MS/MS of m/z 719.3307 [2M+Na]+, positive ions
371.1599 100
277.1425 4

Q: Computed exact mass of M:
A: 348.1699
Q: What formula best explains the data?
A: C19H20N6O
Q: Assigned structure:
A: O=C(c1cc[nH]n1)N1CCCN(c2ccc(-c3ccccc3)nn2)CC1
Q: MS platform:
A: Bruker timsTOF Pro 2
Q: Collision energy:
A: stepped 20/40/60 eV
Q: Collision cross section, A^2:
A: 249.1
